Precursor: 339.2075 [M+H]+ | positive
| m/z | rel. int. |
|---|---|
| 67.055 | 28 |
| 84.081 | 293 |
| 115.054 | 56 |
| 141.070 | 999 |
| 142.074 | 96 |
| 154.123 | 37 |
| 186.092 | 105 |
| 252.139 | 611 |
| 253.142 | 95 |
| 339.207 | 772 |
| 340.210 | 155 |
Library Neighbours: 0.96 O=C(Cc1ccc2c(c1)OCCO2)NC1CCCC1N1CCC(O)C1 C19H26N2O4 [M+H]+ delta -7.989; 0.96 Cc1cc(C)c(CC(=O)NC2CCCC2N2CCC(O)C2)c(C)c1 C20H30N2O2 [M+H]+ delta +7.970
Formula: C21H26N2O2
Smiles: O=C(Cc1cccc2ccccc12)NC1CCCC1N1CCC(O)C1
Instrument: Bruker timsTOF Pro 2
Collision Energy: 20/40/60 eV combined
Ccs: 183.5
